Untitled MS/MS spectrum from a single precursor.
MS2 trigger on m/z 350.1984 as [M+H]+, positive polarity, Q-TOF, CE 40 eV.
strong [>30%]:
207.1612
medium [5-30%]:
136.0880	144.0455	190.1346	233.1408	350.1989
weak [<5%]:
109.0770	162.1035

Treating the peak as [M+H]+ leaves a neutral of 350.1984 - 1.0073 = 349.1911 Da.
We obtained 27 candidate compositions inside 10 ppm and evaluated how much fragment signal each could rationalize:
C17H24FN5O2 -0.8 ppm, 100%
C18H28N3O2P -2.3 ppm, 100%
C20H23N5O +2.5 ppm, 100%
C15H23F4N5 +6.2 ppm, 100%
Candidates C20H23N5O and C15H23F4N5 share identical fragment coverage; final call C20H23N5O (+2.5 ppm, RDBE 12).
Candidate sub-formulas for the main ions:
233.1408 C12H17N4O+, loss of C8H7N
207.1612 C11H19N4+, loss of C9H5NO
190.1346 C11H16N3+, loss of C9H8N2O
144.0455 C9H6NO+, loss of C11H18N4
136.0880 C7H10N3+, loss of C13H14N2O
Cleaved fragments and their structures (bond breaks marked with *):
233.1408 *C(=O)NC1CCN(c2cc(C)nc(C)n2)CC1
207.1612 *NC1CCN(c2cc(C)nc(C)n2)CC1
190.1346 *C1CCN(c2cc(C)nc(C)n2)CC1
144.0455 *C(=O)c1cc2ccccc2[nH]1
The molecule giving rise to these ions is c1(C)nc(C)cc(N2CCC(NC(=O)c3cc4ccccc4[nH]3)CC2)n1 (C20H23N5O).
